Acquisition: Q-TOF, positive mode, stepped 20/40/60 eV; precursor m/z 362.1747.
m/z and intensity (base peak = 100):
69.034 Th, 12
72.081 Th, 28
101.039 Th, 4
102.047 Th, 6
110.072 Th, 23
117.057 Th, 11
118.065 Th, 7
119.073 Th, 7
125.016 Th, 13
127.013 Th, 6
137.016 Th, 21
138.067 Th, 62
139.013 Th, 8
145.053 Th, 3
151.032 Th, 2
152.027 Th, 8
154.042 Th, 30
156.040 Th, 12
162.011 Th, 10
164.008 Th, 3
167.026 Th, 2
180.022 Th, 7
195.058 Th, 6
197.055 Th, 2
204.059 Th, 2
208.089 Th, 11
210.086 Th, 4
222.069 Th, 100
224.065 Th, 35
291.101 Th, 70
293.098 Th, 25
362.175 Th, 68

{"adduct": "[M+H]+", "formula": "C18H24ClN5O", "smiles": "O=C(CCCn1cncn1)NCC(c1ccccc1Cl)N1CCCC1"}
